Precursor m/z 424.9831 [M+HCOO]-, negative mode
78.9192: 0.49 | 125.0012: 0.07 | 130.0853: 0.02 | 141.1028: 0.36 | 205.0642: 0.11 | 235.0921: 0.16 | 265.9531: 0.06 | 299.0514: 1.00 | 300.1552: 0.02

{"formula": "C12H17BrN2O3S2", "precursor_ion": "C13H18BrN2O5S2-", "smiles": "CNC(=O)C1CCCCN1S(=O)(=O)c1cc(Br)sc1C", "instrument": "Bruker timsTOF Pro 2", "collision_energy": "20/40/60 eV combined", "ccs": "180.0"}
